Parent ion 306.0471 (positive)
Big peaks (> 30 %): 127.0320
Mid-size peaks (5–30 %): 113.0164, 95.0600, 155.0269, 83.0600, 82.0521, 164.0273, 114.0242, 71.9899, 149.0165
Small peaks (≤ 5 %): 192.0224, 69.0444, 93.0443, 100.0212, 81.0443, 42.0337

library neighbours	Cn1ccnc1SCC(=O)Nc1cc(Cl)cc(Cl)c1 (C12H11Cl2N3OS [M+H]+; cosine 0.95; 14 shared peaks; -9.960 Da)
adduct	[M+H]+
formula	C12H11N5OS2
fragments	164.0273 C7H6N3S+; 155.0269 C6H7N2OS+; 127.0320 C5H7N2S+; 114.0242 C4H6N2S+; 113.0164 C4H5N2S+; 83.0600 C4H7N2+; 82.0521 C4H6N2+; 71.9899 C2H2NS+
smiles	c1cc(NC(=O)CSc2nccn2C)c2nsnc2c1
name	N-(2,1,3-benzothiadiazol-4-yl)-2-[(1-methyl-1H-imidazol-2-yl)sulfanyl]acetamide
instrument	Orbitrap ID-X
collision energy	NCE 60%
